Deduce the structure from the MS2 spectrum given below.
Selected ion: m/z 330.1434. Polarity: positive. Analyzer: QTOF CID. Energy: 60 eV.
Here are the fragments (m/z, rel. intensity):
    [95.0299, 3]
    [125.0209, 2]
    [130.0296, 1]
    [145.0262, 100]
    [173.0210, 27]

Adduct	[M+H]+
Formula	C15H18F3N3O2
Smiles	CCNC(=O)N1CCN(C(=O)c2ccccc2C(F)(F)F)CC1
